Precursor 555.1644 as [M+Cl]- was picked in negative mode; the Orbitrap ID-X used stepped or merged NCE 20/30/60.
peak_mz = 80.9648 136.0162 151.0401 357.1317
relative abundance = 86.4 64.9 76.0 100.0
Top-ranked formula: C26H32O11. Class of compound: Lignan glycosides. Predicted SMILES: C1(O)C(O)C(CO)OC(Oc2ccc(C3OCC4C(c5ccc(O)c(OC)c5)OCC34)cc2OC)C1O. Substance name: Symplocosin.
